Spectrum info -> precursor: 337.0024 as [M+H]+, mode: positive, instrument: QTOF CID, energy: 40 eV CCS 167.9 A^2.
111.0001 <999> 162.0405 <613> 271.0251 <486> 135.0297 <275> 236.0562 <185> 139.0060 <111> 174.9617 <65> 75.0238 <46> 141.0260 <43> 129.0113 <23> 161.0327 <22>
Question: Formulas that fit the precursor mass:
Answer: C12H8ClF3N2O2S (+1.2 ppm), C10H19Cl2O2PS2 (+3.0 ppm), C10H13ClF3O3PS (-3.7 ppm); 114 CHNOPSFCl formulas within 10 ppm
Question: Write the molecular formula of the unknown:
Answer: C12H8ClF3N2O2S
Question: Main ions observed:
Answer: 174.9617 C6H4ClO2S+; 141.0260 C6H3F2N2+
Question: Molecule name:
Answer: 4-chloro-N-[4-(trifluoromethyl)pyridin-2-yl]benzene-1-sulfonamide
Question: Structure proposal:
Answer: N(c1cc(C(F)(F)F)ccn1)S(=O)(=O)c1ccc(Cl)cc1
